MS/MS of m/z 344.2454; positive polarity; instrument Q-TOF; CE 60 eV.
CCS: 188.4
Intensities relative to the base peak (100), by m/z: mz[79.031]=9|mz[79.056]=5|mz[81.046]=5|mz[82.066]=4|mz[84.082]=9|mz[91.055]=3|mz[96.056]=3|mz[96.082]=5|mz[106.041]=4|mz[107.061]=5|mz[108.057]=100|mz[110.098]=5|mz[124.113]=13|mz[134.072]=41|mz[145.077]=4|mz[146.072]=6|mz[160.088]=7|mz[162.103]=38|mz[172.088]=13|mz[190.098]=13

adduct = [M+H]+
neutral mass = 343.2372
precursor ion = C19H30N5O+
fragments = 190.098 C10H12N3O+, 172.088 C10H10N3+, 162.103 C9H12N3+, 134.072 C7H8N3+, 124.113 C8H14N+, 108.057 C5H6N3+, 84.082 C5H10N+, 79.031 C4H3N2+
diagnostic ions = 84.082 = tetrahydropyridinium (piperidine type)
formula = C19H29N5O
rdbe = 8
groups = amide, tertiary amine, piperidine, pyrrolidine
smiles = CN1CCCC1C1CCCN1C(=O)C1CCN(c2cnccn2)CC1
